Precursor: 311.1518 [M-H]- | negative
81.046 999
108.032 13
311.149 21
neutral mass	312.1586
candidate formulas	C9H22ClFN8O (+0.5 ppm), C17H20N4O2 (+1.4 ppm), C13H26ClFN2O3 (-8.1 ppm); 30 CHNOPSFCl formulas within 10 ppm
formula	C17H20N4O2
smiles	Cc1[nH]ncc1C(=O)NCC1CC(=O)N(C)C1c1ccccc1
instrument	Bruker timsTOF Pro 2
collision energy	40 eV
ccs	179.1
